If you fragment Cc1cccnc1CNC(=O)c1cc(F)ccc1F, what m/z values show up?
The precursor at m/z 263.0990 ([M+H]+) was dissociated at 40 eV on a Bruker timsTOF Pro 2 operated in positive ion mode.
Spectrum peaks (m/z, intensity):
77.040 <10%> / 79.055 <14%> / 106.066 <75%> (C7H8N+) / 113.020 <30%> (C6H3F2+) / 141.015 <100%> (C7H3F2O+)
